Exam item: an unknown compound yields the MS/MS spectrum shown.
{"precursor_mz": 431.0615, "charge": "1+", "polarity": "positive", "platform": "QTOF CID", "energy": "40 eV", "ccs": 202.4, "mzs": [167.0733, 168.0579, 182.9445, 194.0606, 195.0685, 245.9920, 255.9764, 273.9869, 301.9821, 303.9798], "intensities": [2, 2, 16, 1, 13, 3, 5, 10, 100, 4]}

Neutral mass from [M+H]+: 431.0615 - 1.0073 = 430.0542 Da.
Elemental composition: C20H19BrN2O4, +3.3 ppm, RDBE 12.
Sub-formulas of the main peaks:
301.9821 C14H9BrNO2+, loss of C6H11NO2
273.9869 C13H9BrNO+, loss of C7H11NO3
255.9764 C13H7BrN+, loss of C7H13NO4
195.0685 C13H9NO+, loss of C7H11BrNO3
182.9445 C7H4BrO+, loss of C13H16N2O3
Matched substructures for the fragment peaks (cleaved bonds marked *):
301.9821 *C(=O)c1cccc(NC(=O)c2cccc(Br)c2)c1
273.9869 *c1cccc(NC(=O)c2cccc(Br)c2)c1
195.0685 *c1cccc(NC(=O)c2cccc(*)c2)c1
182.9445 *C(=O)c1cccc(Br)c1
Formula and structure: C20H19BrN2O4; O=C(Nc1cccc(C(=O)N2CCC(C(=O)O)CC2)c1)c1cccc(Br)c1
